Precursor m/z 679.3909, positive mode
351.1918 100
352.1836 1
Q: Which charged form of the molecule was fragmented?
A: [2M+Na]+
Q: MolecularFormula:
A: C17H24N6O
Q: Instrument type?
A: Bruker timsTOF Pro 2
Q: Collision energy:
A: 40 eV
Q: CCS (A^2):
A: 263.8
